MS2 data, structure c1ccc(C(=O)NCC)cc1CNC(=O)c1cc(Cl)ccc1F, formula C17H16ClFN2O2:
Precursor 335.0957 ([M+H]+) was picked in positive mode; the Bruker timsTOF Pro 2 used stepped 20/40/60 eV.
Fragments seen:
[290.038,1000]
[119.050,847]
[91.054,653]
[156.986,345]
[162.092,144]
[335.096,137]
